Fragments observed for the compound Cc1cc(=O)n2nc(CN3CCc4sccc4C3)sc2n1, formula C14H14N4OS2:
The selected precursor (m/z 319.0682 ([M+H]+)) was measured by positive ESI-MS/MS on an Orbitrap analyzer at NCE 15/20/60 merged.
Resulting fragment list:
- major [over 30%]: 152.053 [C8H10NS+]
- moderate [5 to 30%]: 42.034 [C2H4N+]	123.026 [C7H7S+]	319.069 [C14H15N4OS2+]
- minor [up to 5%]: 125.042 [C7H9S+]	180.984
